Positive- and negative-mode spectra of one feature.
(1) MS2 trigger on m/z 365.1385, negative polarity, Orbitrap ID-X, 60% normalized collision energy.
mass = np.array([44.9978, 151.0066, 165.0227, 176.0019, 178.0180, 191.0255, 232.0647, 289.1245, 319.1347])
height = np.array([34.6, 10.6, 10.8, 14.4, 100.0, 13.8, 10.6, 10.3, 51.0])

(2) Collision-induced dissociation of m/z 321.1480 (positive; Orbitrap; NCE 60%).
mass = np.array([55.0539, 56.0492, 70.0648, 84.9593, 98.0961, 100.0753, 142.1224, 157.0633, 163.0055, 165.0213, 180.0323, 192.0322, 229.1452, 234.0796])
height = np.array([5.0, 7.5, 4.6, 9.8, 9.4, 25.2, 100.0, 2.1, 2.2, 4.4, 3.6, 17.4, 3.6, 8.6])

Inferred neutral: 320.1403 from 365.1385 as [M+HCOO]-, 320.1407 from 321.1480 as [M+H]+
{"formula": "C16H21ClN4O", "fragments": "from the [M+H]+ precursor, 234.0796 C12H13ClN3+, 192.0322 C9H7ClN3+, 142.1224 C8H16NO+, 100.0753 C5H10NO+, 98.0961 C6H12N+", "name": "7-chloro-N-(4-morpholin-4-ylbutyl)quinazolin-4-amine", "smiles": "Clc1ccc2c(NCCCCN3CCOCC3)ncnc2c1"}
